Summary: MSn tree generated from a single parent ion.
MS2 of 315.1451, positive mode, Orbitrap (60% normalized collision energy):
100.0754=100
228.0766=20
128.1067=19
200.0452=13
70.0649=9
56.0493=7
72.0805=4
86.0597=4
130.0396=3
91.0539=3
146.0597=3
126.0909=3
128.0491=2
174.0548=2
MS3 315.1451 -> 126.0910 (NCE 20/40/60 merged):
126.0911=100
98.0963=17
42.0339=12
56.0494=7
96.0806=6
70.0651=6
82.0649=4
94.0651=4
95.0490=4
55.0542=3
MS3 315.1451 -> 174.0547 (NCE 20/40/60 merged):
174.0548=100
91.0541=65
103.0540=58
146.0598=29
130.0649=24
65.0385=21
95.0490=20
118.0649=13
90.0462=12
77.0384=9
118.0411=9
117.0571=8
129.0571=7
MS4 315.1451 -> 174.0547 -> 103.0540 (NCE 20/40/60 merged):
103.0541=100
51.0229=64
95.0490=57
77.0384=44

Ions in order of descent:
C16H19N4O3+ -(C9H7N3O2)-> C7H12NO+
adduct: [M+H]+
formula: C16H18N4O3
name: 1-[3-(4-morpholinyl)propyl]chromeno[3,4-d][1,2,3]triazol-4(1H)-one
smiles: C(CCn1nnc2c(=O)oc3ccccc3c21)N1CCOCC1
